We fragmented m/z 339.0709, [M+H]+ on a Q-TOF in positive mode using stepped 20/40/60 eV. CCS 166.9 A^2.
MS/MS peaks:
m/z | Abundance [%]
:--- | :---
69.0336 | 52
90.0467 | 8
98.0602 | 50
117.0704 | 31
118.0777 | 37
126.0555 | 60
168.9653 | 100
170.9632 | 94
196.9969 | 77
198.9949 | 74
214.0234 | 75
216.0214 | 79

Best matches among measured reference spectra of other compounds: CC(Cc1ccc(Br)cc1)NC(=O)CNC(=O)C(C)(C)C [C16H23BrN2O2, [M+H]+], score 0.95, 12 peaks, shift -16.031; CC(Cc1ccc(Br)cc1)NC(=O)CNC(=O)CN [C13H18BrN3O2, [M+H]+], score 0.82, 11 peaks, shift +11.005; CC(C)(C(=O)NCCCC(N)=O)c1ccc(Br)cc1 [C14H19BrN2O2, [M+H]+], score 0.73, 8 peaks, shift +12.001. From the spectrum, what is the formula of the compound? C15H19BrN2O2. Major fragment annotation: 214.0234 C9H13BrN+, 196.9969 C9H10Br+, 168.9653 C7H6Br+, 126.0555 C6H8NO2+, 118.0777 C9H10+, 117.0704 C9H9+, 98.0602 C5H8NO+, 69.0336 C4H5O+. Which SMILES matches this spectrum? CC(Cc1ccc(Br)cc1)NC(=O)CNC(=O)C1CC1. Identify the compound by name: N-[1-(4-bromophenyl)propan-2-yl]-2-(cyclopropylformamido)acetamide.
